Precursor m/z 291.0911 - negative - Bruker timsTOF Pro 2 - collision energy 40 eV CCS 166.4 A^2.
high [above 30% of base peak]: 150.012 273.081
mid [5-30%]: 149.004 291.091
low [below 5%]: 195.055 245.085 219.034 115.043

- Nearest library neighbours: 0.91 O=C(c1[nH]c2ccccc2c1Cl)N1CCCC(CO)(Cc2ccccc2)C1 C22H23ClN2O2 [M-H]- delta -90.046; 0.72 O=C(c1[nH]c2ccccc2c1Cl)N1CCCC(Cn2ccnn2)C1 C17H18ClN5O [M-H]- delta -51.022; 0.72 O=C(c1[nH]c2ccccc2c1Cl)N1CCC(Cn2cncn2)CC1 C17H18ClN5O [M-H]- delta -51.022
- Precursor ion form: [M-H]-
- Mass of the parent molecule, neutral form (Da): 292.0979
- Formula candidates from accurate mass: C11H18FN2O4P (-1.5 ppm), C15H17ClN2O2 (+1.8 ppm), C13H22ClO3P (-3.9 ppm), C11H15F3N4S (+4.9 ppm); 42 CHNOPSFCl formulas within 10 ppm
- What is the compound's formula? C15H17ClN2O2
- What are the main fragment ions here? 273.081 C15H14ClN2O-; 150.012 C8H5ClN-; 149.004 C8H4ClN-
- Connectivity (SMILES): CC1CCC(O)CN1C(=O)c1[nH]c2ccccc2c1Cl
